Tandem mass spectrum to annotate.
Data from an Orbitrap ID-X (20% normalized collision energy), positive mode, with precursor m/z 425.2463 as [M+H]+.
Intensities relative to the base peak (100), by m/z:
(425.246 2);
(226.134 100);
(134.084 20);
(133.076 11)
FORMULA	C26H28N6
SMILES	c1ccc(CN(CCN(Cc2ccccn2)Cc2ccccn2)Cc2ccccn2)nc1
NAME	TPEN
